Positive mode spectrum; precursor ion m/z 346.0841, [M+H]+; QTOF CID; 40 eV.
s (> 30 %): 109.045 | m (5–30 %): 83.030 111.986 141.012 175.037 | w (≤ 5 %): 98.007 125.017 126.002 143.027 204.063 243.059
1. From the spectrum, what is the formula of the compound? C14H14F3N3O2S
2. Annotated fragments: 175.037 C8H6F3O+, 141.012 C5H5N2OS+, 125.017 C5H5N2S+, 111.986 C4H2NOS+
3. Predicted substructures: amide; primary amine; benzene ring; thiazole; trifluoromethyl
4. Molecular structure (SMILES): s1cc(C(=O)N(C)Cc2ccccc2OC(F)(F)F)nc1CN
5. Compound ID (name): 2-(aminomethyl)-N-methyl-N-{[2-(trifluoromethoxy)phenyl]methyl}-1,3-thiazole-4-carboxamide
